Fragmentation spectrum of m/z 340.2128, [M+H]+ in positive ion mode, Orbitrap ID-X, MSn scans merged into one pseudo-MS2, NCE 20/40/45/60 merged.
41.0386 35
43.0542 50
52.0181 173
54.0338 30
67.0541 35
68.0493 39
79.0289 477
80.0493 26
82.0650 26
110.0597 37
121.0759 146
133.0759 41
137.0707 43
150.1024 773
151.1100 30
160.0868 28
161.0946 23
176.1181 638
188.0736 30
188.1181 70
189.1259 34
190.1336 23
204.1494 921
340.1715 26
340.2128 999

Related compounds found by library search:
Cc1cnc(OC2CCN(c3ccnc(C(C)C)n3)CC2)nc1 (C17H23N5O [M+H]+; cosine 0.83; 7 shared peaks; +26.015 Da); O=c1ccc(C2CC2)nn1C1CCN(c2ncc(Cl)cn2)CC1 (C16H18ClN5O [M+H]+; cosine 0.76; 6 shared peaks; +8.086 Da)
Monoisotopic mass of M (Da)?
339.2059
Determine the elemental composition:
C19H25N5O
Ring/double-bond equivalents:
10
Best-matching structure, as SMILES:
CC(C)c1nccc(N2CCC(COc3ccc(C4CC4)nn3)C2)n1
